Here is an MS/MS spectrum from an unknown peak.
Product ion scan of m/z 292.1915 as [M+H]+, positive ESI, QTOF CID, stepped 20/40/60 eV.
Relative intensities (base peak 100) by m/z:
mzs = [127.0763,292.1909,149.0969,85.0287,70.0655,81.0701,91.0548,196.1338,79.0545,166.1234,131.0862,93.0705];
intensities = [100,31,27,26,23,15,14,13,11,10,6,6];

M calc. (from [M+H]+): 292.1915 - 1.0073 = 291.1842 Da
10 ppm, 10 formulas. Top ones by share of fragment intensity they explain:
C10H25N7OS +0.3 ppm, 71%
C17H25NO3 +2.7 ppm, 100%
C11H26N5O2P +6.2 ppm, 81%
C10H22FN7O2 +8.0 ppm, 81%
Looks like C17H25NO3 is the answer: fragments fit, +2.7 ppm, RDBE 6.
Subformula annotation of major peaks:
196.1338 C11H18NO2+, loss of C6H8O
166.1234 C10H16NO+, loss of C7H10O2
149.0969 C10H13O+, loss of C7H13NO2
127.0763 C7H11O2+, loss of C10H15NO
91.0548 C7H7+, loss of C10H19NO3
85.0287 C4H5O2+, loss of C13H21NO
81.0701 C6H9+, loss of C11H17NO3
79.0545 C6H7+, loss of C11H19NO3
70.0655 C4H8N+, loss of C13H18O3; pyrrolinium (proline/pyrrolidine immonium)
Name: 1-[2-(5-ethylfuran-2-yl)pyrrolidin-1-yl]-3-(oxolan-2-yl)propan-1-one; Formula: C17H25NO3; SMILES: CCc1ccc(C2CCCN2C(=O)CCC2CCCO2)o1
